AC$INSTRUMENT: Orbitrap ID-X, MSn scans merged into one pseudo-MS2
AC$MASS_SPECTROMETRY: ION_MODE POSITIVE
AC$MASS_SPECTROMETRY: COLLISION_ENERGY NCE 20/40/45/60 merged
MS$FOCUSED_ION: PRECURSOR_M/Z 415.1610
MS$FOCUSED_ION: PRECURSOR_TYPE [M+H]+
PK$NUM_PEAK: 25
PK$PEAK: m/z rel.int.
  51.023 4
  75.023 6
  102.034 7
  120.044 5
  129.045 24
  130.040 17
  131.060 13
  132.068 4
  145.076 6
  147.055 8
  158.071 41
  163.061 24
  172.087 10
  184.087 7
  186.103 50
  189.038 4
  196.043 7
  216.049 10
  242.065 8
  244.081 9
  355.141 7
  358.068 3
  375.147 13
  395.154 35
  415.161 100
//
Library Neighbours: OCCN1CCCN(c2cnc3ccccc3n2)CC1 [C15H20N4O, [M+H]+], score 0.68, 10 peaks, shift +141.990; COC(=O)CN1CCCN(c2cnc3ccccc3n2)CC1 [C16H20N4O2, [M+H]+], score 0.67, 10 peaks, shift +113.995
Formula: C19H17F3N8
Fragments: 395.154 C19H17F2N8+; 375.147 C19H16FN8+; 186.103 C11H12N3+; 158.071 C9H8N3+; 129.045 C8H5N2+
Neutral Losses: FH (hydrogen fluoride) to 395.154
Smiles: c1(N2CCCN(c3cnc4ccccc4n3)CC2)ccc2nnc(C(F)(F)F)n2n1
